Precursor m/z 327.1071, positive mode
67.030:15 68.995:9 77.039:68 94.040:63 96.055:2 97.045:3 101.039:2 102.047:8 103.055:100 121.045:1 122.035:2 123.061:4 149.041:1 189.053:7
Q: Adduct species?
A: [M+H]+
Q: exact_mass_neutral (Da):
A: 326.0991
Q: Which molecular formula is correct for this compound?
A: C14H13F3N4O2
Q: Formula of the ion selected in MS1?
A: C14H14F3N4O2+
Q: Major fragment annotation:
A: 189.053 C9H8F3O+, 103.055 C8H7+, 94.040 C4H4N3+, 77.039 C6H5+, 68.995 CF3+
Q: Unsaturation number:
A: 9
Q: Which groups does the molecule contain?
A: amide; benzene ring; trifluoromethyl
Q: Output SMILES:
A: CC(NC(=O)c1nccnc1N)c1ccc(OC(F)(F)F)cc1
Q: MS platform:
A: Bruker timsTOF Pro 2
Q: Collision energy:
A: 60 eV
Q: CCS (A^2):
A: 181.6
